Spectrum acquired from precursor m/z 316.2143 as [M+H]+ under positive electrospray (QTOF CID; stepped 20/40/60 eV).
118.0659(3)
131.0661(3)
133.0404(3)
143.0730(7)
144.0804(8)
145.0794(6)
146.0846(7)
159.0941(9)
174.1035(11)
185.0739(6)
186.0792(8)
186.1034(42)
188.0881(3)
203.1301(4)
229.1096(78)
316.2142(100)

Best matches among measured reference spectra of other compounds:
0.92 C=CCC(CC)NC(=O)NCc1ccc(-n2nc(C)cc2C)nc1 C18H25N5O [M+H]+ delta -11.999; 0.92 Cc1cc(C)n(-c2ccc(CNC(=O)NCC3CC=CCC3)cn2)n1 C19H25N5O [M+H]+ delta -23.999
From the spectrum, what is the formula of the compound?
C17H25N5O
Precursor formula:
C17H26N5O+
In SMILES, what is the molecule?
Cc1cc(C)n(-c2ccc(CNC(=O)NC(C)C(C)C)cn2)n1
